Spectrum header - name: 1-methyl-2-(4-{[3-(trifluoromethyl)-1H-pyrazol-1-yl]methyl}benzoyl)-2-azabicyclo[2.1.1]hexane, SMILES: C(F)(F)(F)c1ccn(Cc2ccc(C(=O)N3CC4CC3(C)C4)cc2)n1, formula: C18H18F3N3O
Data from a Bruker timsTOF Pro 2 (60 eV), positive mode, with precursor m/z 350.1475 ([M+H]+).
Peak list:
**strong** 89.0387 [C7H5+]	105.0339 [C7H5O+]	155.0609 [C10H7N2+]
**medium** 77.0386 [C6H5+]	79.0541 [C6H7+]	81.0697 [C6H9+]	106.0655 [C7H8N+]	123.0295	128.0498 [C9H6N+]	129.0573 [C9H7N+]	147.0170 [C5H2F3N2+]	178.0456	205.0571 [C11H7F2N2+]	225.0637 [C11H8F3N2+]	253.0583 [C12H8F3N2O+]
**weak** 91.0545 [C7H7+]	104.0499 [C7H6N+]	116.0494 [C8H6N+]	146.0615 [C9H8NO+]	158.0408
CCS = 184.8
